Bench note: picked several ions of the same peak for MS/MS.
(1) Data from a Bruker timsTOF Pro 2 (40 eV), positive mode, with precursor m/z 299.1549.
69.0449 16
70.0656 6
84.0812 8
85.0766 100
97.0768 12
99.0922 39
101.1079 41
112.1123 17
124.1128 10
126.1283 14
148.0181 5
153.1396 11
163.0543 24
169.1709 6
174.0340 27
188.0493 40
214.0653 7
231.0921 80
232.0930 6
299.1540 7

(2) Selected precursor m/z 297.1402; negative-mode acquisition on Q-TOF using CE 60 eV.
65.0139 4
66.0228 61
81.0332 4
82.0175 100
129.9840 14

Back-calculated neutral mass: 298.1476 from 299.1549 as [M+H]+; 298.1475 from 297.1402 as [M-H]-.
Elemental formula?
C13H22N4O2S
Fragment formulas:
from the [M+H]+ precursor, 231.0921 C8H15N4O2S+, 188.0493 C6H10N3O2S+, 112.1123 C7H14N+, 101.1079 C5H13N2+, 99.0922 C5H11N2+
Canonical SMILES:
CC1CN(S(=O)(=O)c2ncc[nH]2)CCN1C1CCCC1
Exam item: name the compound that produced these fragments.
1-cyclopentyl-4-(1H-imidazole-2-sulfonyl)-2-methylpiperazine
